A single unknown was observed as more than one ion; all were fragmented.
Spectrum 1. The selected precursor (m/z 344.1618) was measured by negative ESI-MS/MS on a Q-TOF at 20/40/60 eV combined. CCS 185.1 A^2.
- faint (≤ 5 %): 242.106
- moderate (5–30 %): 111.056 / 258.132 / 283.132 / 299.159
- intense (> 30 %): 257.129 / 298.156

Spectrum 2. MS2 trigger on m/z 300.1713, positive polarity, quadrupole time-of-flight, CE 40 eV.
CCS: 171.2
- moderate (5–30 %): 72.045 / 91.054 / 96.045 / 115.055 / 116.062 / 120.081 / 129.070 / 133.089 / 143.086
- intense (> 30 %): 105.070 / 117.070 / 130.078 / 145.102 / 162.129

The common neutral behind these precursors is 299.1636 from 344.1618 as [M+HCOO]-; 299.1640 from 300.1713 as [M+H]+.
formula	C17H21N3O2
fragments	from the [M+HCOO]- precursor, 298.156 C17H20N3O2-, 257.129 C15H17N2O2-, 242.106 C14H14N2O2-, 111.056 C5H7N2O-
smiles	Cc1ccccc1C1(CNC(=O)Nc2c(C)noc2C)CC1
